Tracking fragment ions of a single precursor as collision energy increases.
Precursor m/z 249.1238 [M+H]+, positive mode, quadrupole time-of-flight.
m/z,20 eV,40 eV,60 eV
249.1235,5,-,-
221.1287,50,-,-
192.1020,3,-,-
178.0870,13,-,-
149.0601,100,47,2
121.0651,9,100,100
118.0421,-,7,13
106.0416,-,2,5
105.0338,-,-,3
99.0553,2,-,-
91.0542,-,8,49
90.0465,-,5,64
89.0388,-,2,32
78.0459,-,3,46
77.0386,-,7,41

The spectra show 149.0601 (C9H9O2+) as the strongest signal at low energy, with 121.0651 (C8H9O+) taking its place at high energy.
Base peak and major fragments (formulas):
221.1287 C12H17N2O2+; 178.0870 C10H12NO2+; 149.0601 C9H9O2+; 121.0651 C8H9O+; 118.0421 C8H6O+; 91.0542 C7H7+; 90.0465 C7H6+; 89.0388 C7H5+
Q: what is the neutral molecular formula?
C13H16N2O3
Predicted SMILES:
c1(C(=O)OC)ccc(CN2CCNC(=O)C2)cc1
